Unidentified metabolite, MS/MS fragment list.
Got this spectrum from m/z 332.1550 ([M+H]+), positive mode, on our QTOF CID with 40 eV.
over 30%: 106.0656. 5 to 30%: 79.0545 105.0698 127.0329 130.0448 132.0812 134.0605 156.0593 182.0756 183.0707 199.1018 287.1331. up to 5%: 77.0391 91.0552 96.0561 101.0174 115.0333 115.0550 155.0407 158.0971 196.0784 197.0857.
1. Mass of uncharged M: 331.1467
2. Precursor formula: C16H22N5OS+
3. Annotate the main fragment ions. 287.1331 C15H19N4S+; 199.1018 C8H15N4S+; 183.0707 C7H11N4S+; 182.0756 C8H12N3S+; 134.0605 C8H8NO+; 127.0329 C5H7N2S+; 106.0656 C7H8N+; 79.0545 C6H7+
4. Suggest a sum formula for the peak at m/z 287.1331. C15H19N4S+
5. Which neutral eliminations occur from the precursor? CH3NO (formamide (or NH3 + CO)) to 287.1331
6. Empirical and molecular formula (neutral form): C16H21N5OS
7. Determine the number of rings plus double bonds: 9
8. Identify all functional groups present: amide; tertiary amine; aniline nitrogen; benzene ring; piperazine
9. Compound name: 2-[4-(3-ethyl-1,2,4-thiadiazol-5-yl)piperazin-1-yl]-2-phenylacetamide
10. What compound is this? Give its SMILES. CCc1nsc(N2CCN(C(C(N)=O)c3ccccc3)CC2)n1
